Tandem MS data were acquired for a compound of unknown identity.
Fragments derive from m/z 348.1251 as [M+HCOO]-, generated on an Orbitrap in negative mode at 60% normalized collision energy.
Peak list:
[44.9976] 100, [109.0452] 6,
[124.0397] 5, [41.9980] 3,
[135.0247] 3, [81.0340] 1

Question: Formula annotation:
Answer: C17H18FNO3
Question: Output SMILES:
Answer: O=C(Cc1ccc(F)cc1)NCC(O)(c1ccco1)C1CC1
